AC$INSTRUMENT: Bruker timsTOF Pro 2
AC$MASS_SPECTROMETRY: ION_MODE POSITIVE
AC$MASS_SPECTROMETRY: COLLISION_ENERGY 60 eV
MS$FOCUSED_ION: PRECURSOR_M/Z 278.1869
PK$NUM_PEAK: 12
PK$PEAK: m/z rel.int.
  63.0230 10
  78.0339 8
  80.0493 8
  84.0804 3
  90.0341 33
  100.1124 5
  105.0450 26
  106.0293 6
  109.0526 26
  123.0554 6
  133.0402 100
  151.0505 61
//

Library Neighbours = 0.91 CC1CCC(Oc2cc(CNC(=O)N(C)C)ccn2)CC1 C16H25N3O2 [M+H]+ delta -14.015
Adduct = [M+H]+
Formula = C15H23N3O2
Fragments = 151.0505 C7H7N2O2+, 133.0402 C7H5N2O+, 90.0341 C6H4N+
Diagnostic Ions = 84.0804 = tetrahydropyridinium (piperidine type)
Smiles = C(NC(=O)N1CCCC(C)C1)c1ccnc(OCC)c1
